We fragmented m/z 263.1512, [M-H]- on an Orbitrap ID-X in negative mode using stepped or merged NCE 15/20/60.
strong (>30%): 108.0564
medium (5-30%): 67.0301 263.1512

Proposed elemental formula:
C13H20N4O2
Annotated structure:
c1(NC(=O)NC(C)C2CCOCC2)ccnc(C)n1
Which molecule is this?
3-(2-methylpyrimidin-4-yl)-1-[1-(oxan-4-yl)ethyl]urea
